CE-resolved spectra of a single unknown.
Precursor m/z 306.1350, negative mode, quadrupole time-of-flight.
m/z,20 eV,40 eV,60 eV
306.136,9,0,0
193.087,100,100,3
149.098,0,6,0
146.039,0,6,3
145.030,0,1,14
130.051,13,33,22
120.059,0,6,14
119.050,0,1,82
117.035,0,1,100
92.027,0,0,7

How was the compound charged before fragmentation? [M-H]-. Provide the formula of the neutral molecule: C16H21NO5. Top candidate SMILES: CCOc1ccc(CCC(=O)N2CCOCC2C(=O)O)cc1.
